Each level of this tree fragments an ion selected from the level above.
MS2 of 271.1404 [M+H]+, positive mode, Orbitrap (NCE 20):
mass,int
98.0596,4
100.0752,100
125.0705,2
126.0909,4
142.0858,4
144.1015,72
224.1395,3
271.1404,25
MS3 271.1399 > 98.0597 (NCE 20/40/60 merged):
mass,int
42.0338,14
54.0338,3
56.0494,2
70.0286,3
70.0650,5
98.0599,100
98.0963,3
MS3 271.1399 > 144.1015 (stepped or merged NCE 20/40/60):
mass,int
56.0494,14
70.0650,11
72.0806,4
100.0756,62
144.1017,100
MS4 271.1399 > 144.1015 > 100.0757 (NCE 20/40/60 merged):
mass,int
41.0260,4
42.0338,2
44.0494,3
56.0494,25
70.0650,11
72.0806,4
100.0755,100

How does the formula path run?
C11H19N4O4+ -(C6H11N3O3)-> C5H8NO+
C11H19N4O4+ -(C4H5N3O2)-> C7H14NO2+ -(C2H4O)-> C5H10NO+
1. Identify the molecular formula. C11H18N4O4
2. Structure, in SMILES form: Cc1ncc([N+](=O)[O-])n1CC(O)CN1CCOCC1
3. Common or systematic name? Morinidazole (R enantiomer)
